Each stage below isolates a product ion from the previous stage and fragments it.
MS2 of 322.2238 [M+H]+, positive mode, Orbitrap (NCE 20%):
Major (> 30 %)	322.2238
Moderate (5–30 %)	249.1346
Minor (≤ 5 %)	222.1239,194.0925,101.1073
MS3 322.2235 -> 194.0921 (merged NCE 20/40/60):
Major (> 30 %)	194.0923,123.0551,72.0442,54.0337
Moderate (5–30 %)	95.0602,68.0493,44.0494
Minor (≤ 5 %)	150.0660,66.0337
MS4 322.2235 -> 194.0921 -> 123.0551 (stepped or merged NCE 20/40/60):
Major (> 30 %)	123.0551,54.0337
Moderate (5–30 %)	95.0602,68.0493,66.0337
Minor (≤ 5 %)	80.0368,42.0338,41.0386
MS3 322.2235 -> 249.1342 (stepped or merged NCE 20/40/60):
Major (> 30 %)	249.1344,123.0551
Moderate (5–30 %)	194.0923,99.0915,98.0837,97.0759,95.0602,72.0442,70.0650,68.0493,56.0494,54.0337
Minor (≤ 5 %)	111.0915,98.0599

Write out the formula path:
C16H28N5O2+ -(C7H16N2)-> C9H12N3O2+ -(C3H5NO)-> C6H7N2O+
C16H28N5O2+ -(C4H11N)-> C12H17N4O2+
Formula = C16H27N5O2
Smiles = C(C(=O)NCC(C)C)n1nc(C(=O)N2CCN(C)CC2)cc1C
